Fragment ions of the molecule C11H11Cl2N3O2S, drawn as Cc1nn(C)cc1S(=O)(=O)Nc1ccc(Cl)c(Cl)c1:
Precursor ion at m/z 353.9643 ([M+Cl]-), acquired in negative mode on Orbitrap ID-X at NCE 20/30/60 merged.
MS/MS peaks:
{"moz": [95.0244, 95.0606, 126.0213, 158.0141, 158.9634, 159.9710, 197.9749, 208.9660, 317.9861], "y": [23, 166, 33, 26, 217, 53, 22, 25, 999], "label": ["", "C5H7N2-", "", "", "C6H3Cl2N-", "", "", "", "C11H10Cl2N3O2S-"]}
